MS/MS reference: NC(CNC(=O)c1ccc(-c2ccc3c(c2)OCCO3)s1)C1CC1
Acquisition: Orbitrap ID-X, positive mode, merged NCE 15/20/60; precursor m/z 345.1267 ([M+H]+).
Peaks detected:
  173.060 : 1000
  245.027 : 970 C13H9O3S+
  328.100 : 586 C18H18NO3S+
  217.032 : 304 C12H9O2S+
  345.126 : 112 C18H21N2O3S+
  189.000 : 55 C10H5O2S+
  67.054 : 43 C5H7+
